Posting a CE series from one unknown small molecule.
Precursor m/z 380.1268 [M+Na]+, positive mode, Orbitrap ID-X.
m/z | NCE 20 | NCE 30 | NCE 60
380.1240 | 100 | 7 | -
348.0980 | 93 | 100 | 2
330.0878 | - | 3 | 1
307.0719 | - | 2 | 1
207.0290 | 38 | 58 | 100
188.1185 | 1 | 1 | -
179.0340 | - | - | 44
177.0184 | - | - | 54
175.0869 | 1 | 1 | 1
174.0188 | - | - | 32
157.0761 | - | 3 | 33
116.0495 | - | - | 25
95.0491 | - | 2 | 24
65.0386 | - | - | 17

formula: C20H20FNO4
smiles: COc1cccc2c1OCC1(C(=O)O)CN(Cc3cccc(F)c3)CC21
